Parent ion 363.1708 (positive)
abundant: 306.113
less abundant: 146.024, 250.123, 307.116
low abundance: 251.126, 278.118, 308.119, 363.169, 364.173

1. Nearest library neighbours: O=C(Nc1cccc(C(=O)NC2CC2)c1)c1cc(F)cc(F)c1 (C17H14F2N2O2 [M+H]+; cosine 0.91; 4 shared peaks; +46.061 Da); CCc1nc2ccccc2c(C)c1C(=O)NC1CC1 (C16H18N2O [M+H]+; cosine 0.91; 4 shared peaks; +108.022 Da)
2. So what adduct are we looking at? [M+H]+
3. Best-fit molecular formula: C22H22N2O3
4. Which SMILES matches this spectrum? Cc1ccc2c(CC(=O)Nc3cccc(C(=O)NC4CC4)c3)coc2c1C
5. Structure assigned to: N-cyclopropyl-3-[2-(6,7-dimethyl-1-benzofuran-3-yl)acetamido]benzamide
6. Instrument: Bruker timsTOF Pro 2
7. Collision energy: 20 eV
8. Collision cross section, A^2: 199.9
